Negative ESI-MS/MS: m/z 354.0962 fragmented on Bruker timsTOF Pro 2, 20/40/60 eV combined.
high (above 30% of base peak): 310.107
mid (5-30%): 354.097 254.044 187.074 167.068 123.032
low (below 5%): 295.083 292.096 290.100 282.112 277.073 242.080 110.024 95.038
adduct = [M-H]-
formula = C17H16F3NO4
smiles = c1cc(C(F)(F)F)ccc1C(C)(C)CNC(=O)c1cc(C(=O)O)co1
